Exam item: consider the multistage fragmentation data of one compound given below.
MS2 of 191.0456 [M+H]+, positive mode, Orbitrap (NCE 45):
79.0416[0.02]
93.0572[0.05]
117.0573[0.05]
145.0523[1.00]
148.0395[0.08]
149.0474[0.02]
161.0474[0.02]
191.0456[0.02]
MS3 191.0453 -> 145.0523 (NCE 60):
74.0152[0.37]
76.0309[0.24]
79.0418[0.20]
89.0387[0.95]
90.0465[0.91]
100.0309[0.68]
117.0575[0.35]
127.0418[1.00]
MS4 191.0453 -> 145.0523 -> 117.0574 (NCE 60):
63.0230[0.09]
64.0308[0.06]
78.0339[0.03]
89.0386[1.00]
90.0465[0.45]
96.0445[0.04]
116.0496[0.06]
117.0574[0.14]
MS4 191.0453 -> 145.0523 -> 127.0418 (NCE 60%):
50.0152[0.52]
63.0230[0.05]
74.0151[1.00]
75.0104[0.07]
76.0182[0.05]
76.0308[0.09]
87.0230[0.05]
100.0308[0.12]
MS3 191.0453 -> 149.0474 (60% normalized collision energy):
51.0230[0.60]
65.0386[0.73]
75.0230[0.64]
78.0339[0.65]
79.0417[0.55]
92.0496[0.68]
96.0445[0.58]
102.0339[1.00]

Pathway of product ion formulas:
C9H7N2O3+ -(NO2)-> C9H7NO+ -(CO)-> C8H7N+
C9H7N2O3+ -(NO2)-> C9H7NO+ -(H2O)-> C9H5N+
C9H7N2O3+ -(CNO)-> C8H7NO2+
Assigned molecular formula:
C9H6N2O3
Which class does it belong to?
Organoheterocyclic compounds > Quinolines and derivatives > Nitroquinolines and derivatives
Structure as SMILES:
O=[N+]([O-])c1ccc(O)c2ncccc12
Identity:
Nitroxoline
